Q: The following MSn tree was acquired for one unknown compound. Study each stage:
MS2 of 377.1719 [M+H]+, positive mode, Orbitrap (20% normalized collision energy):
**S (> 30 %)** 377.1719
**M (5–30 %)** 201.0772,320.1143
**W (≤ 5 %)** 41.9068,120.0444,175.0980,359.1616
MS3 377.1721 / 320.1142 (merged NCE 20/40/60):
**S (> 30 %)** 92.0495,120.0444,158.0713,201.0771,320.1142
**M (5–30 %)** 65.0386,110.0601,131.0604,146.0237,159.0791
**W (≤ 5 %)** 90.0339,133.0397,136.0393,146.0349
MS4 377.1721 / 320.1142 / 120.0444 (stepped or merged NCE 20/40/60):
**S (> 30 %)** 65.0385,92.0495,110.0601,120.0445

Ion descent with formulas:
C20H21N6O2+, minus C3H7N gives C17H14N5O2+, minus C10H8N4O gives C7H6NO+
1. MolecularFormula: C20H20N6O2
2. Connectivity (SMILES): O=C(NCc1cccnc1-n1ccnc1)Nc1cccc(C(=O)NC2CC2)c1
